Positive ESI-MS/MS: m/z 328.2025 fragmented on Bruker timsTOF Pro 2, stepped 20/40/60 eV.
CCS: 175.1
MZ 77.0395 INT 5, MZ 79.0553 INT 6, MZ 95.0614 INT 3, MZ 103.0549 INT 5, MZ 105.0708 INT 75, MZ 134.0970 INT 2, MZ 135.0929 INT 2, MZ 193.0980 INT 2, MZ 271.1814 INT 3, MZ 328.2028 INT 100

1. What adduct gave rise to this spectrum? [M+H]+
2. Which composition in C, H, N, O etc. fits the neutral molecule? C19H25N3O2
3. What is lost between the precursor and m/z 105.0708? C11H17N3O2
4. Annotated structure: Cc1ccccc1CN(C)C(=O)C1CCCOC1c1cnn(C)c1
